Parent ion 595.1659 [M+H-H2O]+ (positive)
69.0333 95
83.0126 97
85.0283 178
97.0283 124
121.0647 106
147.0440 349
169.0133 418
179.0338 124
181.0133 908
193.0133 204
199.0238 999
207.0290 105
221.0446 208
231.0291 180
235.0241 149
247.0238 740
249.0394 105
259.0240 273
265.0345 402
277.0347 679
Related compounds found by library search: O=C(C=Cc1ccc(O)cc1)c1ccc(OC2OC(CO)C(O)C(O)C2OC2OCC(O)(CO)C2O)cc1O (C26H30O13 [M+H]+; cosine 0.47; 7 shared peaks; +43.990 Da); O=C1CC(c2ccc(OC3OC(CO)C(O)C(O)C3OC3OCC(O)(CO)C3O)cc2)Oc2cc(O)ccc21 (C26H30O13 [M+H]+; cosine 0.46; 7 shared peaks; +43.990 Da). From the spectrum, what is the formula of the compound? C27H32O16. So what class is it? Organooxygen compounds / Carbohydrates and carbohydrate conjugates. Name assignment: Hydroxysafflor Yellow A. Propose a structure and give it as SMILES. O=C1C(=C(O)C=Cc2ccc(O)cc2)C(O)=C(C2OC(CO)C(O)C(O)C2O)C(=O)C1(O)C1OC(CO)C(O)C(O)C1O. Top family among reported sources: Asteraceae. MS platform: Orbitrap ID-X. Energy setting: 60% (normalized).
